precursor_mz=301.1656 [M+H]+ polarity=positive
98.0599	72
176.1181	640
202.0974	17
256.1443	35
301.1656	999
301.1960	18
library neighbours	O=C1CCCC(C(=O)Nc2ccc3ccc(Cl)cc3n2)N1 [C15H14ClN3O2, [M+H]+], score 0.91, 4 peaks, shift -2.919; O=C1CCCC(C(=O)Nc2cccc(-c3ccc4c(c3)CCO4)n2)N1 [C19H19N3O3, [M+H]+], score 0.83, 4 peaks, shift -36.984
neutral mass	300.1586
candidate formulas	C16H20N4O2 (-1.0 ppm), C8H22ClFN8O (-2.0 ppm), C9H17FN10O (+4.1 ppm), C13H26F2O3S (+4.2 ppm), C13H21FN4O3 (-4.8 ppm); 15 CHNOPSFCl formulas within 5 ppm
formula	C16H20N4O2
fragments	256.1443 C15H18N3O+; 176.1181 C10H14N3+; 98.0599 C5H8NO+
neutral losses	CH3NO (formamide (or NH3 + CO)) to 256.1443
smiles	CCCn1c(NC(=O)C2CCCC(=O)N2)nc2ccccc21
instrument	Orbitrap ID-X
collision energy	NCE 20
